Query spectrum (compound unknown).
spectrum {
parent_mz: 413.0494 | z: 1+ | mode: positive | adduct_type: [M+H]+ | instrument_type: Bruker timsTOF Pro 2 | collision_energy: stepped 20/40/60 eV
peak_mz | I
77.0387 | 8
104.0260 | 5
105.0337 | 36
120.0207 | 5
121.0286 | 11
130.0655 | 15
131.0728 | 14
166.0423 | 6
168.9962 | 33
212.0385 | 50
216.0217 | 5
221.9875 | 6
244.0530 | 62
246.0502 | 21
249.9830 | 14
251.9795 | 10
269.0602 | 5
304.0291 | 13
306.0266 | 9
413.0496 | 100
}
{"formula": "C18H18Cl2N2O3S", "smiles": "CN(C)S(=O)(=O)c1cccc(C(=O)N2CCCc3cc(Cl)cc(Cl)c32)c1"}
